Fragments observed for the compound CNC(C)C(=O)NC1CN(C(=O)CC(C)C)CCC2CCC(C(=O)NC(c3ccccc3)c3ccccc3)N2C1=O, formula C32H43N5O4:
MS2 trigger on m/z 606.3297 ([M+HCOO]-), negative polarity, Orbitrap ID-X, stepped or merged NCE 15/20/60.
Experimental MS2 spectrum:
| m/z | rel. int. |
|---|---|
| 100.0763 | 31 |
| 102.0344 | 3 |
| 167.0859 | 3 |
| 195.1495 | 10 |
| 305.1642 | 4 |
| 322.1908 | 7 |
| 406.2482 | 33 |
| 434.2430 | 60 |
| 560.3219 | 100 |
